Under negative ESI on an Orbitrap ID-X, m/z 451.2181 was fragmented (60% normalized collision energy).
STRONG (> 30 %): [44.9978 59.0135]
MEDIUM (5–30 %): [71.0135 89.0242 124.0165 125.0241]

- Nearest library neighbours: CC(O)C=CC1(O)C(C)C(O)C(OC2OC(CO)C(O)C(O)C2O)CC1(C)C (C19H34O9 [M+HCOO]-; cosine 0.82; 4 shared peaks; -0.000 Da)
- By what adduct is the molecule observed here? [M+HCOO]-
- What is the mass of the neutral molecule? 406.2203
- Assigned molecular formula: C19H34O9
- State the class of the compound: Terpene glycosides
- Which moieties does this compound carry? alcohol; glycoside
- Tentative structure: C(C)(O)C=CC1(O)C(C)C(OC2OC(CO)C(O)C(O)C2O)C(O)CC1(C)C
